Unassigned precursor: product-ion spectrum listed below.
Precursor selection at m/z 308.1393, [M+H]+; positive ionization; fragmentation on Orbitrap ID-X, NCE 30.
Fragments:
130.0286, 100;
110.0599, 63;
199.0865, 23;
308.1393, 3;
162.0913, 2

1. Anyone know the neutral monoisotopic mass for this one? 307.1321
2. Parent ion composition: C18H18N3O2+
3. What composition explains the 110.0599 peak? C6H8NO+
4. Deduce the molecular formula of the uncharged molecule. C18H17N3O2
5. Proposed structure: Cc1cccc(OC2CCN(C(=O)c3ccc(C#N)cc3)C2)n1
